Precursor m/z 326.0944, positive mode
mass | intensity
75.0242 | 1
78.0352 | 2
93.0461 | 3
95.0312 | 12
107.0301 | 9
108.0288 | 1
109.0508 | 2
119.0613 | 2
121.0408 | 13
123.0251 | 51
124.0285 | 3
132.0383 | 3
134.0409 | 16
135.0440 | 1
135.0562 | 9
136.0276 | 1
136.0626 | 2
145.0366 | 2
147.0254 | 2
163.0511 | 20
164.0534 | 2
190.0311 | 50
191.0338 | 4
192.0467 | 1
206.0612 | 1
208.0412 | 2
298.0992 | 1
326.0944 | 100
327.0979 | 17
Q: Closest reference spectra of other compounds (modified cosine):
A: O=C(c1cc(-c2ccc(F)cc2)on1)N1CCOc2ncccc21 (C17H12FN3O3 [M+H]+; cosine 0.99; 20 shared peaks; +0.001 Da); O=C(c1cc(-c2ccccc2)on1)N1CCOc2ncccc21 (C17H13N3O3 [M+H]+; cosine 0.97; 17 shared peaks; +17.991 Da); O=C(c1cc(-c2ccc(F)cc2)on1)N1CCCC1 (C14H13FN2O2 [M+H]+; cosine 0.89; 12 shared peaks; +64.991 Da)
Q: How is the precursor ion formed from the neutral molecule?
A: [M+H]+
Q: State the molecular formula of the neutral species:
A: C17H12FN3O3
Q: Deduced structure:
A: n1cccc2c1OCCN2C(=O)c1cc(-c2ccccc2F)on1
Q: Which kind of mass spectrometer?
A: Bruker timsTOF Pro 2
Q: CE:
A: stepped 20/40/60 eV
Q: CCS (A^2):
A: 175.8
